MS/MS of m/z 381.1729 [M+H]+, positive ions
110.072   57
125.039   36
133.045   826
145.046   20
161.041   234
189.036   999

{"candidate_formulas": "C14H26F5N2O2P (+1.1 ppm), C21H21FN4O2 (+2.0 ppm), C19H20F4N4 (+8.5 ppm), C12H28F3N4O2PS (+8.8 ppm), C15H26F2N4O3S (-9.8 ppm); 94 CHNOPSFCl formulas within 10 ppm", "formula": "C21H21FN4O2", "fragments": "189.036 C11H6FO2+, 161.041 C10H6FO+, 133.045 C9H6F+", "rdbe": "13", "smiles": "CN(c1cccnn1)C1CCN(C(=O)c2occc2-c2ccc(F)cc2)CC1", "name": "N-{1-[3-(4-fluorophenyl)furan-2-carbonyl]piperidin-4-yl}-N-methylpyridazin-3-amine", "instrument": "Bruker timsTOF Pro 2", "collision_energy": "60 eV", "ccs": "181.6"}
